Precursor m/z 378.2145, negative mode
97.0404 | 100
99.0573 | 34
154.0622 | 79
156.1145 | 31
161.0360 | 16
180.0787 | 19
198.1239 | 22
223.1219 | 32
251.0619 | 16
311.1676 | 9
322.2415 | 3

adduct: [M-H]-
candidate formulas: C18H29N5O4 (-0.5 ppm), C16H34N3O5P (-4.8 ppm), C21H33NO3S (+9.7 ppm); 31 CHNOPSFCl formulas within 10 ppm
formula: C18H29N5O4
fragments: 223.1219 C10H15N4O2-; 198.1239 C9H16N3O2-; 180.0787 C8H10N3O2-; 161.0360 C8H5N2O2-; 156.1145 C7H14N3O-; 154.0622 C6H8N3O2-; 99.0573 C4H7N2O-; 97.0404 C4H5N2O-
smiles: Cc1cc(NC(=O)CN2CCN(C(=O)CNC(=O)CCC(C)C)CC2)no1
instrument: Bruker timsTOF Pro 2
collision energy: 40 eV
ccs: 202.3
